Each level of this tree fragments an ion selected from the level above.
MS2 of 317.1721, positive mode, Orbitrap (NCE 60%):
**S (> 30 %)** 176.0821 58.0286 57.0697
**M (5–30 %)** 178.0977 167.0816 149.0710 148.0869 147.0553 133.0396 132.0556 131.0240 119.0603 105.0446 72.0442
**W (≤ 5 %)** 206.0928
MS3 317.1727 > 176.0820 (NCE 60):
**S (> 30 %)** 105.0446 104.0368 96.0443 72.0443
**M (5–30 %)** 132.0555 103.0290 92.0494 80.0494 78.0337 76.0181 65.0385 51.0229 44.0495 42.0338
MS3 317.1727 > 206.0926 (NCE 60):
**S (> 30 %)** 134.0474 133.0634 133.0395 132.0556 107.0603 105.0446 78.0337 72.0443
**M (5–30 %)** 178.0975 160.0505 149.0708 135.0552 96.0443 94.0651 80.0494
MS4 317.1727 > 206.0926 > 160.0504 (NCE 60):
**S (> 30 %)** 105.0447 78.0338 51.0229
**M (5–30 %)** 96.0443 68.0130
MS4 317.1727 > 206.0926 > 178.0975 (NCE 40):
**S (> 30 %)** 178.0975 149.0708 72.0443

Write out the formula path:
C15H21N6O2+ -(C6H11N3O)-> C9H10N3O+
ADDUCT	[M+H]+
FORMULA	C15H20N6O2
SMILES	CN(C)C(=O)c1ccnc(NC(=O)c2cn(C(C)(C)C)nn2)c1
